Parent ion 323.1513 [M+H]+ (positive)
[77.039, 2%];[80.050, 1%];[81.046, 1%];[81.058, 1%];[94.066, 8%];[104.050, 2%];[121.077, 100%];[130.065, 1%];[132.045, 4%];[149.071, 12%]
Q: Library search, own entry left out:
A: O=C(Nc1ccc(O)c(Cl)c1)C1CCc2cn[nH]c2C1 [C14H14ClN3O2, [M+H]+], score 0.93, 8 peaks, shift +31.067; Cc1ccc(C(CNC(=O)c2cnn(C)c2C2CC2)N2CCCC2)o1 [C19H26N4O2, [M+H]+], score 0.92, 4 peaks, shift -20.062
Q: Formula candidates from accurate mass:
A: C12H23ClF4N2O (+1.6 ppm), C16H23N2O3P (-1.9 ppm), C11H23F4N2O2P (+2.2 ppm), C18H18N4O2 (+3.3 ppm), C15H28ClO3P (-7.6 ppm); 37 CHNOPSFCl formulas within 10 ppm
Q: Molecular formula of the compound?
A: C18H18N4O2
Q: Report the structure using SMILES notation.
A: n1cc2c([nH]1)C(C(=O)N1CC(Oc3ccc(C#N)cc3)C1)CCC2
Q: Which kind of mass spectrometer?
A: Bruker timsTOF Pro 2
Q: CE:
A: 40 eV
Q: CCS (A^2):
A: 186.4
